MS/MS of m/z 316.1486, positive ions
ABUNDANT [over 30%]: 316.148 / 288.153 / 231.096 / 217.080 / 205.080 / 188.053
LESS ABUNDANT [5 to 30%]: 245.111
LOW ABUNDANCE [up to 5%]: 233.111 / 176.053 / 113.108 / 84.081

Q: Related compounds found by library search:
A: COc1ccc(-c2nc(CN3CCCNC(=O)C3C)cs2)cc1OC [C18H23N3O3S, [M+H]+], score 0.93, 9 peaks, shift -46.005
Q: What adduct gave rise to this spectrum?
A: [M+H]+
Q: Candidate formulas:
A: C17H21N3OS (+2.5 ppm), C8H22ClN7O4 (-2.7 ppm), C22H18FN (-3.2 ppm); 35 CHNOPSFCl formulas within 10 ppm
Q: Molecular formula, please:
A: C17H21N3OS
Q: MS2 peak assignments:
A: 288.153 C16H22N3S+, 231.096 C13H15N2S+, 217.080 C12H13N2S+, 205.080 C11H13N2S+, 188.053 C11H10NS+
Q: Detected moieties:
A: lactam, tertiary amine, benzene ring, thiazole
Q: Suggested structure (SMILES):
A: C1CCN(Cc2csc(-c3ccc(C)cc3)n2)C(C)C(=O)N1
Q: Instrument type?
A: Bruker timsTOF Pro 2
Q: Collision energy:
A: 20 eV
Q: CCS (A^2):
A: 172.6
